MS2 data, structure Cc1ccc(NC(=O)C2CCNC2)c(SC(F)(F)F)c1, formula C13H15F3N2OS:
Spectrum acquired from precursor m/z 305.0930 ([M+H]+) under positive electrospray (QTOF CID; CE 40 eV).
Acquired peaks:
68.0502; 11% = C4H6N+,
69.0344; 19% = C4H5O+,
70.0659; 100% = C4H8N+,
98.0607; 79% = C5H8NO+,
168.0285; 17%,
185.1080; 33%,
186.0191; 20%,
190.0690; 24% = C11H12NS+
